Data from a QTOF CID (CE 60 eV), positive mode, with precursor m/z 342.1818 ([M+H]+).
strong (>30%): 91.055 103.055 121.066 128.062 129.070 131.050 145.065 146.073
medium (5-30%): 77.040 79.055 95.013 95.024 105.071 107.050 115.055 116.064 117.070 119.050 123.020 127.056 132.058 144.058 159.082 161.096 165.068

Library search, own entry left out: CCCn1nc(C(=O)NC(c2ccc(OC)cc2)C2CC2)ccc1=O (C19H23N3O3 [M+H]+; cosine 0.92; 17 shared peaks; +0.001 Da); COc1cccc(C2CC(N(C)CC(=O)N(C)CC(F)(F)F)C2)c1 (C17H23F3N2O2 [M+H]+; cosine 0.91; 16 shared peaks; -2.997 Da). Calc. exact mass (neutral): 341.1739. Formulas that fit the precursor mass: C19H23N3O3 (+1.7 ppm), C15H27F3NO2P (+4.0 ppm), C11H28ClN7OS (-5.7 ppm), C19H26ClF2N (+6.9 ppm), C14H21F2N7O (-8.9 ppm); 40 CHNOPSFCl formulas within 10 ppm. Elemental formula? C19H23N3O3. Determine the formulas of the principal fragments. 146.073 C8H8N3+, 131.050 C9H7O+, 128.062 C10H8+, 121.066 C8H9O+, 91.055 C7H7+. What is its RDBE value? 10. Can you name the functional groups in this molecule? amide, methoxy, benzene ring, pyrrolidine. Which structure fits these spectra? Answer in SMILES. CCCn1nc(C(=O)N2CCCC2c2cccc(OC)c2)ccc1=O.
